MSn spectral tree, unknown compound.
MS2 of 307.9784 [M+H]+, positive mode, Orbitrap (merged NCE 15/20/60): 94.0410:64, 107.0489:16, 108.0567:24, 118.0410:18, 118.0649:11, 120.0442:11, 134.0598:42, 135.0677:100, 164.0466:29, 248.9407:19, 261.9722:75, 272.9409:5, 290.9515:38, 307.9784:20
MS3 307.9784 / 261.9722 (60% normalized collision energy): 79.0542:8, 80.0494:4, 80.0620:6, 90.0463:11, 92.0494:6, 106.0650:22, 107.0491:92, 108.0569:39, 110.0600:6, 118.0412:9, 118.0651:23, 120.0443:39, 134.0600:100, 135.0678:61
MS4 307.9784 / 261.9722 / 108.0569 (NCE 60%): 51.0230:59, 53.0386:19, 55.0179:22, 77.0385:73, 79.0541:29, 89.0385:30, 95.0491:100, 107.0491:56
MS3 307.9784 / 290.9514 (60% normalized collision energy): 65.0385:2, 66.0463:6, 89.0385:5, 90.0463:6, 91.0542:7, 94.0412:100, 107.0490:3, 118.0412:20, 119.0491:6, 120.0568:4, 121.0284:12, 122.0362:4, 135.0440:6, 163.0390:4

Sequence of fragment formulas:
C9H11INO3+, minus CH2O2 gives C8H9INO+, minus CHIN gives C7H8O+
C9H11INO3+, minus H3N gives C9H8IO3+
FORMULA: C9H10INO3
NP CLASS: Amino acids and Peptides; Small peptides
SMILES: OC(=O)C(N)Cc1ccc(O)c(I)c1
NAME: 3-Iodo-L-tyrosine
MAIN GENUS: Homo
